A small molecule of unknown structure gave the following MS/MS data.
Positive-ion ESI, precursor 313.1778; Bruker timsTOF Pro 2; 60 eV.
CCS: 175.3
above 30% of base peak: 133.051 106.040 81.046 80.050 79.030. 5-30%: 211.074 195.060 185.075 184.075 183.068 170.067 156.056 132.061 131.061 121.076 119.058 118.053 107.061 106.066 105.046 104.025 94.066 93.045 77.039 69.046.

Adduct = [M+H]+
Formula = C16H20N6O
Smiles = c1c(C2CN(c3nccnc3C#N)CC2CO)cnn1C(C)C
